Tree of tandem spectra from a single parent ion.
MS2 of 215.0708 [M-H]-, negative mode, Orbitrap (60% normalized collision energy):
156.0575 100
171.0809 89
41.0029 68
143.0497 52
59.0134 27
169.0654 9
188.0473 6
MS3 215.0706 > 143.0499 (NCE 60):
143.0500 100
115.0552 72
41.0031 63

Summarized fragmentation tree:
C13H11O3- -(C3H4O2)-> C10H7O-
- Give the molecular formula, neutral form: C13H12O3
- Structure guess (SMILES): c1cc2ccccc2c(O)c1CCC(=O)O
